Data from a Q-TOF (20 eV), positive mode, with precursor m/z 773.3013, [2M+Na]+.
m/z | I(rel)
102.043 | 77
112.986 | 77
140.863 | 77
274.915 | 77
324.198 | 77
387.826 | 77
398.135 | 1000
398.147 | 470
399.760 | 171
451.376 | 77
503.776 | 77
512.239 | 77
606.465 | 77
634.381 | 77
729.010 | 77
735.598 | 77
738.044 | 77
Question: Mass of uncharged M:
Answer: 375.1558
Question: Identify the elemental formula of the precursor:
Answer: C40H40F6N6NaO2+
Question: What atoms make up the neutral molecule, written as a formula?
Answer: C20H20F3N3O
Question: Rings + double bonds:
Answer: 11
Question: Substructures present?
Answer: amide; benzene ring; pyrimidine; trifluoromethyl
Question: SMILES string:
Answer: O=C(NC1CCCC1c1ccccc1C(F)(F)F)c1cncnc1C1CC1
